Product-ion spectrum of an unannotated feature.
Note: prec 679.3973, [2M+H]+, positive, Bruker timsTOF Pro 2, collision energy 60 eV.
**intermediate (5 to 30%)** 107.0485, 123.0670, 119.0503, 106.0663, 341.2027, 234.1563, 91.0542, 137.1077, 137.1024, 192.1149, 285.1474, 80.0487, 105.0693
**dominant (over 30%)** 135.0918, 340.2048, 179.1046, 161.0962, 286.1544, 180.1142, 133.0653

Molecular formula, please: C20H25N3O2. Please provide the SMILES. c1ccc(CNC(=O)N(C)C(C)c2ccncc2)c(OCC2CC2)c1.
